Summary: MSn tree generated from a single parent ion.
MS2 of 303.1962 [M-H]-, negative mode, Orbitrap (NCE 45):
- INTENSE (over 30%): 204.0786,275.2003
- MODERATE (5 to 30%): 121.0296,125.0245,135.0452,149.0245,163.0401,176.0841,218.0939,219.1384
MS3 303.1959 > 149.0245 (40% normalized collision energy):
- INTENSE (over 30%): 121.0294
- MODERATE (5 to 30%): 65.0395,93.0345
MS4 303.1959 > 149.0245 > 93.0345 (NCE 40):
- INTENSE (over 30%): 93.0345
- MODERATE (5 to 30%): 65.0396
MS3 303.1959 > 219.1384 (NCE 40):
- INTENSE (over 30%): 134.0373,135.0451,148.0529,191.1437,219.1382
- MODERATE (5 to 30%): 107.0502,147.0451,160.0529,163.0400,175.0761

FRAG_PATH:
C19H27O3- -(C11H22)-> C8H5O3- -(C2O2)-> C6H5O-
C19H27O3- -(C5H8O)-> C14H19O2-
Q: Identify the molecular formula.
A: C19H28O3
Q: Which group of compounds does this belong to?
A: Quinone and hydroquinone lipids
Q: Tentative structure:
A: CCCCCCCc1c(O)cc(CC=C(C)C)c(O)c1C=O
Q: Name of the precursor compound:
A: Flavoglaucin
Q: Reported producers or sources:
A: Aspergillus glaucus, Aspergillus ruber, Aspergillus chevalieri, Aspergillus repens and 1 more
